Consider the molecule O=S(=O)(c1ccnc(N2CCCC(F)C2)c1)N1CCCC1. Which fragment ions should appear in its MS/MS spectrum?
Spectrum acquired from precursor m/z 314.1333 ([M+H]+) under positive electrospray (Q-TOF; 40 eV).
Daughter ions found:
m/e, height [%], ion
107.062, 9, 
118.033, 7, C4H8NOS+
132.069, 11, 
133.077, 32, 
149.072, 8, 
159.092, 6, C10H11N2+
160.100, 100, 
176.119, 33, 
177.105, 27, 
180.107, 32, 
197.109, 12, 
202.135, 59, 
211.054, 4, C9H11N2O2S+
225.070, 9, C10H13N2O2S+
230.166, 41, 
240.081, 41, C10H14N3O2S+
250.172, 14, 
266.097, 41, C12H16N3O2S+
294.128, 84, C14H20N3O2S+
314.134, 26, C14H21FN3O2S+
